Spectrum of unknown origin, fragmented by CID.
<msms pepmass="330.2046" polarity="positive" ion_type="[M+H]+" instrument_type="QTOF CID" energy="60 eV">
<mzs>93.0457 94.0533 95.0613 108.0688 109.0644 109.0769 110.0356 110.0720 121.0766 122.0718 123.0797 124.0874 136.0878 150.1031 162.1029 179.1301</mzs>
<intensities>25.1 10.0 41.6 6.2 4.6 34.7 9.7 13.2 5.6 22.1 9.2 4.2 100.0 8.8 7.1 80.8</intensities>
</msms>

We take [M+H]+, so the intact neutral weighs 330.2046 - 1.0073 = 329.1973 Da.
Elemental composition C16H23N7O (+2.8 ppm, RDBE 9), picked from 23 formulas within 10 ppm.
Assigned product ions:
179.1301 C9H15N4+, loss of C7H9N3O
136.0878 C7H10N3+, loss of C9H14N4O
109.0769 C6H9N2+, loss of C10H15N5O
95.0613 C5H7N2+, loss of C11H17N5O
93.0457 C5H5N2+, loss of C11H19N5O
For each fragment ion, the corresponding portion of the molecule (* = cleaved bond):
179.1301 *N1CCN(c2ccnc(C)n2)CC1
109.0769 *c1cnn(CCC)c1
95.0613 *c1ccnc(C)n1
93.0457 *c1ccnc(C)n1
Formula C16H23N7O - structure CCCn1cc(NC(=O)N2CCN(c3ccnc(C)n3)CC2)cn1.
Closely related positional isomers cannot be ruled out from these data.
